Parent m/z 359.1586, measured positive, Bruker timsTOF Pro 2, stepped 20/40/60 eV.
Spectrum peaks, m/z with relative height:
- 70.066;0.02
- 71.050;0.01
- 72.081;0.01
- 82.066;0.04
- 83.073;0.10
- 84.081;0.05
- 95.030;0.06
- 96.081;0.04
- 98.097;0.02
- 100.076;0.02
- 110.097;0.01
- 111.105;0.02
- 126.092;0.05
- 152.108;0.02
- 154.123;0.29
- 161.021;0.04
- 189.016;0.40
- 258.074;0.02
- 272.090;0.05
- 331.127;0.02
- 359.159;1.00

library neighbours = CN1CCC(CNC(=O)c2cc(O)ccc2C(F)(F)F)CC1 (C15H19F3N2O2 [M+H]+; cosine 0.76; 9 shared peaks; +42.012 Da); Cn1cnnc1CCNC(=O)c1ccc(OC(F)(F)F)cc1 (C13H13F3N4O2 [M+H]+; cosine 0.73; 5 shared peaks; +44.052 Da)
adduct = [M+H]+
neutral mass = 358.1504
formula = C17H21F3N2O3
fragments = 272.090 C13H13F3NO2+; 189.016 C8H4F3O2+; 154.123 C9H16NO+; 84.081 C5H10N+; 83.073 C5H9N+
smiles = O=C(NC1CCN(C2CCOC2)CC1)c1ccc(OC(F)(F)F)cc1
